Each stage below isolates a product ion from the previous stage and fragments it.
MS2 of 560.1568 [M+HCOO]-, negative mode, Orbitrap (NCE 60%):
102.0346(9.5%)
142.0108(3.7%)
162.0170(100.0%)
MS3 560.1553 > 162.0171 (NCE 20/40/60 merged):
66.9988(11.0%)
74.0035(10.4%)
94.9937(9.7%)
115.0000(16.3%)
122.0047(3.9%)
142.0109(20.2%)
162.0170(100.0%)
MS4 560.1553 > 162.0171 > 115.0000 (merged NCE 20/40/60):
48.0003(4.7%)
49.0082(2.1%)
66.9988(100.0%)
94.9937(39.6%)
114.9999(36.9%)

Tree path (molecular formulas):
C28H26ClF3N3O4- -(C22H23ClN2O3)-> C6H3F3NO- -(CH2FN)-> C5HF2O-
Top-ranked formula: C27H25ClF3N3O2
Connectivity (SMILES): CC(NC(=O)C(C)(C)Oc1ccc(C(F)(F)F)cn1)C(Cc1ccc(Cl)cc1)c1cccc(C#N)c1
